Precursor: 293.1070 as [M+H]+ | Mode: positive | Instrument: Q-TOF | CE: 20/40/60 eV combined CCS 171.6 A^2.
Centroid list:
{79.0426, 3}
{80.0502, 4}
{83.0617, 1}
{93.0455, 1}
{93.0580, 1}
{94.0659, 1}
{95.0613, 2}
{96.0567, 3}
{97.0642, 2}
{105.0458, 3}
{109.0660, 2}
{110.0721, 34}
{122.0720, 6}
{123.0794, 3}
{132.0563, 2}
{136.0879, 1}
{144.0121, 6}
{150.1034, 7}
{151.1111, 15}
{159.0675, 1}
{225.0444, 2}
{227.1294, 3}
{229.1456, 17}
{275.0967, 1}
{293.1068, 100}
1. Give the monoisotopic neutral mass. 292.0994
2. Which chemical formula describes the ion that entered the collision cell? C13H17N4O2S+
3. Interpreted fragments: 150.1034 C8H12N3+; 144.0121 C5H6NO2S+; 122.0720 C6H8N3+; 110.0721 C5H8N3+; 80.0502 C5H6N+
4. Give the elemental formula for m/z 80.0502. C5H6N+
5. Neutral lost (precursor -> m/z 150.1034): C5H5NO2S
6. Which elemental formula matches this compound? C13H16N4O2S
7. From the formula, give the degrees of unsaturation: 8
8. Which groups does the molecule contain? aniline nitrogen; sulfonamide; pyridine; pyrazole
9. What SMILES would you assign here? O=S(=O)(Nc1cc(C2CCCC2)[nH]n1)c1cccnc1
